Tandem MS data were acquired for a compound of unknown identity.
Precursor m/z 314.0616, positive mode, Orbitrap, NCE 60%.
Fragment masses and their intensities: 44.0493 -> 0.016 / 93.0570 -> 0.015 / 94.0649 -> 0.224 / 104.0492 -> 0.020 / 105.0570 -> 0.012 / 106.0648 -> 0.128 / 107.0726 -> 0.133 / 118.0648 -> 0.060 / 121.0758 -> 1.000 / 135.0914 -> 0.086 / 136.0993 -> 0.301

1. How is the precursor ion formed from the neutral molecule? [M+H]+
2. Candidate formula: C12H15N3O3S2
3. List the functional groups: methoxy, aniline nitrogen, sulfonamide, benzene ring
4. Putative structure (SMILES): COc1cc(S(=O)(=O)Nc2ccccc2N(C)C)sn1
